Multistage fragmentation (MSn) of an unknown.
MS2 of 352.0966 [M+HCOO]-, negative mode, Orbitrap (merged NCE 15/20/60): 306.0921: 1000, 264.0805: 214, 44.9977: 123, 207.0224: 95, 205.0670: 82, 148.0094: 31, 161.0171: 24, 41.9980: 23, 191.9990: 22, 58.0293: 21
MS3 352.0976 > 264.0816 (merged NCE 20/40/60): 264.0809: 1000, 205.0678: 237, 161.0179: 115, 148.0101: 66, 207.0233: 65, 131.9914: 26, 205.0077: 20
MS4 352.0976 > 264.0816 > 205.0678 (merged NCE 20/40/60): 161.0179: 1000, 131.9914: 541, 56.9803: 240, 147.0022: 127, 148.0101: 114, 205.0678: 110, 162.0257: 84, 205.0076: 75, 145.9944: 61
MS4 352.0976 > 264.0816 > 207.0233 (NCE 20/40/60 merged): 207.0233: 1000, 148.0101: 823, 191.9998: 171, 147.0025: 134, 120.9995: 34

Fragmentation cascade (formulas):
C15H18N3O5S- -(C3H4O3)-> C12H14N3O2S- -(C2H3O2)-> C10H11N3S-
C15H18N3O5S- -(C3H4O3)-> C12H14N3O2S- -(C3H7N)-> C9H7N2O2S-
Formula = C14H17N3O3S
Smiles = COC(=O)c1cnc(NCCCNC(C)=O)c2ccsc12
